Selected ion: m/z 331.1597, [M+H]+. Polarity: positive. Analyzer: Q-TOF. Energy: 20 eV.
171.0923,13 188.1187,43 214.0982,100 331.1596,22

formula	C17H22N4OS
fragments	214.0982 C12H12N3O+, 188.1187 C11H14N3+, 171.0923 C11H11N2+
smiles	CSC1(CNC(=O)NCc2nc3ccccc3n2C2CC2)CC1
